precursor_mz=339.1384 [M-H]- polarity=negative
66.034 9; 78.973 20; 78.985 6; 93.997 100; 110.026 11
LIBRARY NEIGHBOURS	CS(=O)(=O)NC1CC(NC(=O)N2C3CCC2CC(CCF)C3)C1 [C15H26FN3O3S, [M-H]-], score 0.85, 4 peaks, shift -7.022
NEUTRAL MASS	340.1457
FORMULA	C16H24N2O4S
FRAGMENTS	110.026 C5H4NO2-, 93.997 CH4NO2S-, 78.985 CH3O2S-, 78.973 HNO2S-, 66.034 C4H4N-
SMILES	C1CCC(C2CC2)CC1NC(=O)c1ccc(CNS(C)(=O)=O)o1
INSTRUMENT	Bruker timsTOF Pro 2
COLLISION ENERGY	60 eV
CCS	189.6
